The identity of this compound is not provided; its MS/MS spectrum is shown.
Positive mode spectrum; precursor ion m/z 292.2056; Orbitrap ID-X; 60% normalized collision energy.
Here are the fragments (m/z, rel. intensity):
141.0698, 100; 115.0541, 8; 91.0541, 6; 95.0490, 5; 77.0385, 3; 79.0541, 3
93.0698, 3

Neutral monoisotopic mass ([M+H]+): 292.2056 - 1.0073 = 291.1983 Da
Entry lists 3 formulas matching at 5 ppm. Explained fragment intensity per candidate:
C11H23F2N7 +0.1 ppm, 5%
C13H29N3O2S +0.9 ppm, 0%
C21H25N -1.3 ppm, 96%
Fragment-based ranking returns C21H25N; error = -1.3 ppm, RDBE = 10.
Consistent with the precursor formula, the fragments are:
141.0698 C11H9+, loss of C10H17N
115.0541 C9H7+, loss of C12H19N
91.0541 C7H7+, loss of C14H19N; benzyl/tropylium
79.0541 C6H7+, loss of C15H19N
77.0385 C6H5+, loss of C15H21N; phenyl
Fragment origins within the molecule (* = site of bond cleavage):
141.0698 *Cc1cccc2ccccc12
79.0541 *C#CC(C)(C)C
Thus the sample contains terbinafine (C21H25N), drawn as c1ccc2ccccc2c1CN(C)CC=CC#CC(C)(C)C.
